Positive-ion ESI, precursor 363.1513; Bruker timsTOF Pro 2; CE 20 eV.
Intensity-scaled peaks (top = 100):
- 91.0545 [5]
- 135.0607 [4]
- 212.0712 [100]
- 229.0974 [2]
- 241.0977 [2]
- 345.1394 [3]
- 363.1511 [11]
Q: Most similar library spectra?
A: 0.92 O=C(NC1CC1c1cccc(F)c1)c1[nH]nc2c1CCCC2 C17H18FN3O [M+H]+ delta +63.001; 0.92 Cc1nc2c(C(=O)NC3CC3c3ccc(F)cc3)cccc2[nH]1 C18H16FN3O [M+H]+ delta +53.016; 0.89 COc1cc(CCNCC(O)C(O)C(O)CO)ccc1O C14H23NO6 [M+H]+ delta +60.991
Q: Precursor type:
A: [M+H]+
Q: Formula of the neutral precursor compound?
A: C22H19FN2O2
Q: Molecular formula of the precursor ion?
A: C22H20FN2O2+
Q: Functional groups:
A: amide; benzene ring; pyridine; aryl fluoride
Q: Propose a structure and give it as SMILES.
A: O=C(NC1CC1c1cccc(F)c1)c1cccn(Cc2ccccc2)c1=O
